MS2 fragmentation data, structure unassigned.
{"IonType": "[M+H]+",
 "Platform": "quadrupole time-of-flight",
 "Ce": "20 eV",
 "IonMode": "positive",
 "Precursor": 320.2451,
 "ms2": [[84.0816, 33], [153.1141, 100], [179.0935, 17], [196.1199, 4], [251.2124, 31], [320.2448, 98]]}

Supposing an [M+H]+ ion, M works out to 320.2451 - 1.0073 = 319.2378 Da.
10 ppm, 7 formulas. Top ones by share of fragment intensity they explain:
C14H30FN5O2 -1.7 ppm, 35%
C17H29N5O +1.9 ppm, 100%
C15H34N3O2P -3.3 ppm, 83%
Fragments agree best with C17H29N5O, which has 6 rings plus double bonds and a +1.9 ppm error.
Breaking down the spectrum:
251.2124 C15H27N2O+, loss of C2H3N3
196.1199 C8H14N5O+, loss of C9H16
179.0935 C8H11N4O+, loss of C9H19N
153.1141 C7H13N4+, loss of C10H17NO
84.0816 C5H10N+, loss of C12H20N4O; tetrahydropyridinium (piperidine type)
Fragment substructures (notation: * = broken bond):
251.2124 *C1CCCN(C(=O)NC2CCC(C(C)C)CC2)C1
196.1199 *NC(=O)N1CCCC(n2cncn2)C1
179.0935 *C(=O)N1CCCC(n2cncn2)C1
153.1141 *N1CCCC(n2cncn2)C1
In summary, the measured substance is CC(C)C1CCC(NC(=O)N2CCCC(n3cncn3)C2)CC1, of composition C17H29N5O.
